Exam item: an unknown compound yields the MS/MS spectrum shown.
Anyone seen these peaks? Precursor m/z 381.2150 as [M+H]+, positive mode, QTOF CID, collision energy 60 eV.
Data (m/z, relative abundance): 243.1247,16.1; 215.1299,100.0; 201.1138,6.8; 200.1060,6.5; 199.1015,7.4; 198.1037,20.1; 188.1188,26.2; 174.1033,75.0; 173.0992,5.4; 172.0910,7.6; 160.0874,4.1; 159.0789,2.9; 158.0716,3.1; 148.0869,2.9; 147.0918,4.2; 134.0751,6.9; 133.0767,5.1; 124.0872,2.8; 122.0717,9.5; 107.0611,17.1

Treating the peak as [M+H]+ leaves a neutral of 381.2150 - 1.0073 = 380.2077 Da.
At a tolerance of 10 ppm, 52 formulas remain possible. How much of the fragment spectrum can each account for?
C19H24N8O +1.1 ppm, 100%
C16H25FN8O2 -1.9 ppm, 100%
C17H29N6O2P -3.3 ppm, 100%
C16H28N8OS -7.8 ppm, 100%
Equal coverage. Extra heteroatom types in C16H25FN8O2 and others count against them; C19H24N8O stands (+1.1 ppm, RDBE 12).
Interpreting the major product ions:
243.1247 C13H15N4O+, loss of C6H10N4
215.1299 C12H15N4+, loss of C7H10N4O
198.1037 C12H12N3+, loss of C7H13N5O
188.1188 C11H14N3+, loss of C8H11N5O
174.1033 C10H12N3+, loss of C9H13N5O
122.0717 C6H8N3+, loss of C13H17N5O
107.0611 C6H7N2+, loss of C13H18N6O
Note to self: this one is Cc1cc(C)nc(-n2nc(C)c(CC(=O)NC3(c4nnc[nH]4)CCC3)c2C)n1, C19H24N8O.
